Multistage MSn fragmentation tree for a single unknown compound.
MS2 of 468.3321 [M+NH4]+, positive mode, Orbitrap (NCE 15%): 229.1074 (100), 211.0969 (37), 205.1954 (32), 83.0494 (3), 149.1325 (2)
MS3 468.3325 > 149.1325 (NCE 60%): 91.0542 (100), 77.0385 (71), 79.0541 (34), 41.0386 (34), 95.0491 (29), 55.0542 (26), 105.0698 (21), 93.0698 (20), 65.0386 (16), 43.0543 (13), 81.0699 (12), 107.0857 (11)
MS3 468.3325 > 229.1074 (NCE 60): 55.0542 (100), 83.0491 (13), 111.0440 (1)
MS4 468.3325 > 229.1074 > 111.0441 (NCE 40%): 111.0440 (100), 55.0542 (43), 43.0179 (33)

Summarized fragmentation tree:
C26H46NO6+ -(C15H29NO6)-> C11H17+
C26H46NO6+ -(C15H29NO)-> C11H17O5+ -(C5H10O3)-> C6H7O2+
1. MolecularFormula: C26H42O6
2. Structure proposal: C=C1CCCC2(C)CCC(C(C)(C)OC3OC(C)C(O)C(O)C3OC(=O)C(C)=CC)CC12
